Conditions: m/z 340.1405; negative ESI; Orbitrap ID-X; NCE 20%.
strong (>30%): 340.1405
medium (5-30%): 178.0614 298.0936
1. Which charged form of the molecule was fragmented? [M-H]-
2. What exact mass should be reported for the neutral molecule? 341.1488
3. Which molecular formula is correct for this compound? C17H19N5O3
4. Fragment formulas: 298.0936 C14H12N5O3-, 178.0614 C8H8N3O2-
5. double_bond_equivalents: 11
6. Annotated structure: CCCn1c(C(=O)Nc2cccnc2)cc2c(=O)n(C)c(=O)n(C)c21
